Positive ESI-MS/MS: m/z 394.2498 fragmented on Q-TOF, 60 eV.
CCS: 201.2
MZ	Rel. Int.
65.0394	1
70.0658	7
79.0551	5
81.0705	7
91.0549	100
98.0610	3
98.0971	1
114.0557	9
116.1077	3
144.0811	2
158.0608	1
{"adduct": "[M+H]+", "neutral_mass": "393.2416", "precursor_ion": "C24H32N3O2+", "fragments": "116.1077 C6H14NO+; 114.0557 C5H8NO2+; 91.0549 C7H7+; 81.0705 C6H9+; 79.0551 C6H7+; 70.0658 C4H8N+", "diagnostic_ions": "91.0549 = benzyl/tropylium; 70.0658 = pyrrolinium (proline/pyrrolidine immonium)", "formula": "C24H31N3O2", "rdbe": "11", "groups": "alcohol; tertiary amine; urea; benzene ring; pyrrolidine", "smiles": "O=C(NC1CN(Cc2ccccc2)CC1c1ccccc1)N1CCCC1CCO"}
